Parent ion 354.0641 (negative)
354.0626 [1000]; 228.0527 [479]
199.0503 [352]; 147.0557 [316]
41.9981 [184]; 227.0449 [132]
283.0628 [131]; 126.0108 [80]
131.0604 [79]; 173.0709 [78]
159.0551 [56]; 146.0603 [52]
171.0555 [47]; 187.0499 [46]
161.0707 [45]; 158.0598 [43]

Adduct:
[M-H]-
Formula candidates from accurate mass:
C17H14N3O4P (-2.3 ppm), C18H14ClN3O3 (-2.8 ppm), C17H6FN9 (-4.6 ppm); 56 CHNOPSFCl formulas within 5 ppm
Give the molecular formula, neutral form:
C18H14ClN3O3
Formula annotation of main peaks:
283.0628 C16H12ClN2O-; 227.0449 C12H7N2O3-; 199.0503 C11H7N2O2-; 147.0557 C8H7N2O-; 41.9981 CNO-
What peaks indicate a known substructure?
41.9981 = cyanate
Give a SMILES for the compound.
Cc1cc(C)c2c3c(oc2n1)C(=O)N(c1cccc(Cl)c1)CC(=O)N3
MS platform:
Orbitrap ID-X, MSn scans merged into one pseudo-MS2
Collision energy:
stepped or merged NCE 20/40/45/60
